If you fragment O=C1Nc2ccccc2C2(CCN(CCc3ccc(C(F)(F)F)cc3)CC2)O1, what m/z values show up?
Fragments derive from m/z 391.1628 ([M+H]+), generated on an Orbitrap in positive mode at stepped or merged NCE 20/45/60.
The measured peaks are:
strong (>30%): 173.0574 202.0840 391.1664 153.0511 146.0964
medium (5-30%): 263.0626 133.0448 131.0730 246.0360 132.0807 347.1737 118.0650
weak (<5%): 158.0966 305.1103 130.0652 144.0808
